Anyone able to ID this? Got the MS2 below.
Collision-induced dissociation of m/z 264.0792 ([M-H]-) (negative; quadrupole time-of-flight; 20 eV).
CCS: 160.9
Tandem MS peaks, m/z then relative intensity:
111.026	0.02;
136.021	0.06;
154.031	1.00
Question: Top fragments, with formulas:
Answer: 154.031 C7H5FNO2-, 136.021 C7H3FNO-
Question: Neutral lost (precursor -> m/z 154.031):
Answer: C5H6N2O
Question: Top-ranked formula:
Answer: C12H12FN3O3
Question: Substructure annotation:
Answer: amide, phenol, benzene ring, aryl fluoride
Question: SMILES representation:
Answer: Cc1noc(CCNC(=O)c2cc(F)ccc2O)n1
